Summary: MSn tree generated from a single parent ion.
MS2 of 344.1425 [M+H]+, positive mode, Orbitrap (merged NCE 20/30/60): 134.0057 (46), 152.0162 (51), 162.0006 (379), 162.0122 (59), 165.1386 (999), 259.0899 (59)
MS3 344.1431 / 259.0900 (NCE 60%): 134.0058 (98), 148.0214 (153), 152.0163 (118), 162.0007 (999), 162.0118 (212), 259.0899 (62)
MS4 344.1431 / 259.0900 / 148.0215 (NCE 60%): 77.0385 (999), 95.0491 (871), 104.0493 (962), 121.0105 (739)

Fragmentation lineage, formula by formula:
C18H22N3O2S+, minus C4H7NO gives C14H15N2OS+
- Provide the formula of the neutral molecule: C18H21N3O2S
- Translate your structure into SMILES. O=C1CCCN1CC1CCCCN1C(=O)c1ccc2scnc2c1
